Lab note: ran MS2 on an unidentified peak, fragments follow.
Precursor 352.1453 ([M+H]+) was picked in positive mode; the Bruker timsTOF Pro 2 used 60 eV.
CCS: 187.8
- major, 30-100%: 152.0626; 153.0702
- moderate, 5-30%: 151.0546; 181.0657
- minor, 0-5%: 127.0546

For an [M+H]+ ion, the uncharged species has mass 352.1453 - 1.0073 = 351.1380 Da.
Exam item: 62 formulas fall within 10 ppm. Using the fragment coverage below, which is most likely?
C20H18FN3O2 -0.8 ppm, 100%
C15H19ClFN7 +1.6 ppm, 100%
C23H17N3O +2.5 ppm, 100%
Candidate C23H17N3O preferred (+2.5 ppm, RDBE 17); candidates such as C20H18FN3O2 achieve the same coverage only with more heteroatom kinds.
Main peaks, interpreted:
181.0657 C13H9O+, loss of C10H9N3
153.0702 C12H9+, loss of C11H9N3O
152.0626 C12H8+, loss of C11H10N3O
151.0546 C12H7+, loss of C11H11N3O
Rough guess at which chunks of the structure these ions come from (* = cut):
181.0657 *C(=O)c1ccc(-c2ccccc2)cc1
153.0702 *c1ccc(-c2ccccc2)cc1
152.0626 *c1ccc(-c2ccccc2)cc1
151.0546 *c1ccc(-c2ccccc2)cc1
Structure: O=C(c1ccc(-c2ccccc2)cc1)N(c1ccccn1)c1ccccn1 (C23H17N3O).
Caveat: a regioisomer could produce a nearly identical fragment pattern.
